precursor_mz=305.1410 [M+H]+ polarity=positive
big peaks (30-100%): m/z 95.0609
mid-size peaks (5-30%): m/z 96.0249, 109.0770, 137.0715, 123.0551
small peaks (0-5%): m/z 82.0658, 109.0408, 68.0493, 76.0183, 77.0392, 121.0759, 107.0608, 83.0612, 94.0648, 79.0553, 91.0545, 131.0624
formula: C15H17FN4O2
precursor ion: C15H18FN4O2+
groups: amide; pyridine; pyrazole; aryl fluoride
smiles: Cn1cc(C2OCCCC2NC(=O)c2ccc(F)cn2)cn1
instrument: Bruker timsTOF Pro 2
collision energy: 60 eV
ccs: 171.1
